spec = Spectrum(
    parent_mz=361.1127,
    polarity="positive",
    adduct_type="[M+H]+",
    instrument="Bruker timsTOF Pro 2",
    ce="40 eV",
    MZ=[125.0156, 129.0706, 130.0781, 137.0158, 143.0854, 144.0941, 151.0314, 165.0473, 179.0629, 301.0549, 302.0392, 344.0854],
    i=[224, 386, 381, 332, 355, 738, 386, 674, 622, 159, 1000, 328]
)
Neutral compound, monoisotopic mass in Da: 360.1041. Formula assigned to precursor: C19H19ClFN2O2+. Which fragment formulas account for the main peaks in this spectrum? 302.0392 C16H10ClFNO2+, 151.0314 C9H8Cl+, 143.0854 C11H11+, 137.0158 C8H6Cl+, 130.0781 C10H10+. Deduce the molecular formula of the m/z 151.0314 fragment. C9H8Cl+. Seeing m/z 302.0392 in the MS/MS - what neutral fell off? C3H9N. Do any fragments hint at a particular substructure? 125.0156 = chlorobenzyl. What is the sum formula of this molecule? C19H18ClFN2O2. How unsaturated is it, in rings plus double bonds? 11. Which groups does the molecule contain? amide, benzene ring, aryl fluoride, aryl chloride. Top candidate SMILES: CC1CC(C(=O)Nc2ccc(F)c(C(N)=O)c2)(c2cccc(Cl)c2)C1. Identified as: 5-[1-(3-chlorophenyl)-3-methylcyclobutaneamido]-2-fluorobenzamide.
